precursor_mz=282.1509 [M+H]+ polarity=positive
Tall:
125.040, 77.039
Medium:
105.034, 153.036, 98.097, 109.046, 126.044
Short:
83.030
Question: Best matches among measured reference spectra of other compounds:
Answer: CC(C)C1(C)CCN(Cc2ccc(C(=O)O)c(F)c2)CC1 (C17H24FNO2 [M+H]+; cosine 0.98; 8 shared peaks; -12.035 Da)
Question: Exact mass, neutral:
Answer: 281.1427
Question: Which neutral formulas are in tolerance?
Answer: C10H24ClN5S (-1.7 ppm), C15H20FNO3 (+3.2 ppm), C15H23NO2S (-4.7 ppm), C18H19NO2 (+7.3 ppm); 17 CHNOPSFCl formulas within 10 ppm
Question: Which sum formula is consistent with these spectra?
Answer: C15H20FNO3
Question: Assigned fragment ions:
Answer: 153.036 C8H6FO2+; 125.040 C7H6FO+; 105.034 C7H5O+; 98.097 C6H12N+; 77.039 C6H5+
Question: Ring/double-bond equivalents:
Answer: 6
Question: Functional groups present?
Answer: carboxylic acid, alcohol, tertiary amine, benzene ring, aryl fluoride
Question: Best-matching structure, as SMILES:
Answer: O=C(O)c1ccc(CN2CCCCCC2CO)cc1F
Question: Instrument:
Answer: Bruker timsTOF Pro 2
Question: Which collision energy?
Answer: 60 eV
Question: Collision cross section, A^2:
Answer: 167.0
